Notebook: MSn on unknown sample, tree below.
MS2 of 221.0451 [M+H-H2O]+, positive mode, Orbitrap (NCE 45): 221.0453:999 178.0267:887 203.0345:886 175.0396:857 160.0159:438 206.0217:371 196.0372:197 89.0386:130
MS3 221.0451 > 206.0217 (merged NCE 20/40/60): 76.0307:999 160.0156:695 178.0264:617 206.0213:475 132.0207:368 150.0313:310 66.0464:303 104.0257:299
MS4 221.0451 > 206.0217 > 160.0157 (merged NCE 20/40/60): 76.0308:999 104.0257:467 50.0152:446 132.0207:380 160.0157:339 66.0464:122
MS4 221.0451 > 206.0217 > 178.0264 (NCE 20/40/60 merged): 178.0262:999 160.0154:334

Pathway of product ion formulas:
C11H9O5+ -(CH3)-> C10H6O5+ -(CH2O2)-> C9H4O3+
C11H9O5+ -(CH3)-> C10H6O5+ -(CO)-> C9H6O4+
FORMULA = C11H10O6
CLASS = Benzenoids > Benzene and substituted derivatives > Benzoic acids and derivatives
NAME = 8-Hydroxy-6-methoxy-1-oxo-3,4-dihydroisochromene-7-carboxylic acid
SMILES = COc1cc2c(c(O)c1C(=O)O)C(=O)OCC2
